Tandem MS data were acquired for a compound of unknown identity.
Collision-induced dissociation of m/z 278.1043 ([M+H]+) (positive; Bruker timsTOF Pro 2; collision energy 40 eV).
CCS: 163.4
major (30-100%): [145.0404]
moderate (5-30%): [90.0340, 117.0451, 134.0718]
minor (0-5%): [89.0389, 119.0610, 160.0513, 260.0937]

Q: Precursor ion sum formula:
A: C15H12N5O+
Q: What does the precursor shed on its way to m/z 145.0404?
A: C7H7N3
Q: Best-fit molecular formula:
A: C15H11N5O
Q: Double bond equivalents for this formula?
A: 13
Q: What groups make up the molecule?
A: amide; benzene ring; imidazole; pyrazole
Q: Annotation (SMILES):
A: O=C(Nc1nc2ccccc2[nH]1)c1n[nH]c2ccccc12
